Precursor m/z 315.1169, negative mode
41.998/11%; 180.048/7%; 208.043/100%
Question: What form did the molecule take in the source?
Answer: [M-H]-
Question: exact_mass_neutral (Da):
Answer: 316.1245
Question: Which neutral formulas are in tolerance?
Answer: C15H22FO4P (+0.6 ppm), C9H24N4O4S2 (+0.9 ppm), C17H20N2O2S (-1.2 ppm), C14H18F2N2O4 (+2.3 ppm), C14H21FN2O3S (-4.8 ppm); 26 CHNOPSFCl formulas within 5 ppm
Question: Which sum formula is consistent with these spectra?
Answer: C17H20N2O2S
Question: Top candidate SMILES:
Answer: CSc1ccc(C(O)CNC(=O)Nc2ccccc2C)cc1
Question: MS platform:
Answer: Orbitrap ID-X
Question: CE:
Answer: NCE 15
